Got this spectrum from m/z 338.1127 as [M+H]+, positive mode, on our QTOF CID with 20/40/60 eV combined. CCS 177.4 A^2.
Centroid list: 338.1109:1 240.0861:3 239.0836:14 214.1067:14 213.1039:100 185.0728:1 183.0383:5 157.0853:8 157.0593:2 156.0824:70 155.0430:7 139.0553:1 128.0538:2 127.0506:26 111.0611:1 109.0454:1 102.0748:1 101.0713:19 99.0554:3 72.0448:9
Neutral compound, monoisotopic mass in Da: 337.1050
MolecularFormula: C13H15F4N3O3
Rings/DBs: 6
Which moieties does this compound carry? amide, urea, benzene ring, trifluoromethyl, aryl fluoride
Propose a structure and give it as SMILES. O=C(CNC(=O)NCCOc1ccc(F)cc1)NCC(F)(F)F
